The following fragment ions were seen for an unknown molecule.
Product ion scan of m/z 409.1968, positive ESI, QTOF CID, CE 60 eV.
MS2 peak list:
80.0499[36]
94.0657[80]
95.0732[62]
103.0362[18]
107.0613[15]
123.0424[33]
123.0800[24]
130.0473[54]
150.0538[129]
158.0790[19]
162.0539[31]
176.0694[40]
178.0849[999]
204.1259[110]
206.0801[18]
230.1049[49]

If [M+H]+ is correct, the neutral compound is 409.1968 - 1.0073 = 408.1895 Da.
Elemental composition C19H23F3N6O (+2.4 ppm, RDBE 10), picked from 116 formulas within 10 ppm.
Fragment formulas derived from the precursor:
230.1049 C11H12N5O+, loss of C8H12F3N
178.0849 C8H11F3N+, loss of C11H13N5O
176.0694 C8H9F3N+, loss of C11H15N5O
162.0539 C7H7F3N+, loss of C12H17N5O
150.0538 C6H7F3N+, loss of C13H17N5O
80.0499 C5H6N+, loss of C14H18F3N5O
Bond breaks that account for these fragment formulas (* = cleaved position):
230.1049 *C(=O)Nc1cc(C)nn1-c1nc(C)cc(C)n1
178.0849 *CN1CCCC2C1C2C(F)(F)F
176.0694 *CN1CCCC2C1C2C(F)(F)F
162.0539 *N1CCCC2C1C2C(F)(F)F
Everything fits Cc1cc(C)nc(-n2nc(C)cc2NC(=O)CN2CCCC3C2C3C(F)(F)F)n1, a C19H23F3N6O molecule.
